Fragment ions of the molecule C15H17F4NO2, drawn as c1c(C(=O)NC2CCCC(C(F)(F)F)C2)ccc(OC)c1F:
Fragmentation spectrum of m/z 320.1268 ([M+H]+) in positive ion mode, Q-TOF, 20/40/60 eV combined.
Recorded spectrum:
320.127|100% [C15H18F4NO2+] 153.035|55% [C8H6FO2+] 127.056|31% [C7H8FO+] 112.032|29% [C6H5FO+] 170.061|29% [C8H9FNO2+] 77.039|12% [C6H5+] 111.061|11% [C7H8F+] 95.030|10% [C6H4F+] 109.045|9% [C7H6F+] 125.040|9% [C7H6FO+] 131.067|7% [C7H9F2+] 91.055|4% [C7H7+]
CCS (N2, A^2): 171.8
